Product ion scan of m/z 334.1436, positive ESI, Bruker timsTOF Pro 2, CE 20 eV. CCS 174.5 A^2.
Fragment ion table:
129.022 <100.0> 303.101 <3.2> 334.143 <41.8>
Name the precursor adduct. [M+H]+
Predicted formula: C16H20ClN5O
Fragment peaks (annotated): 303.101 C15H16ClN4O+, 129.022 C5H6ClN2+
rdbe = 9
Propose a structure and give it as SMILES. c1nn(C)c(CNCC2CC(=O)N(C)C2c2cccnc2)c1Cl
What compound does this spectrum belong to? (4S,5R)-4-({[(4-chloro-1-methyl-1H-pyrazol-5-yl)methyl]amino}methyl)-1-methyl-5-(pyridin-3-yl)pyrrolidin-2-one
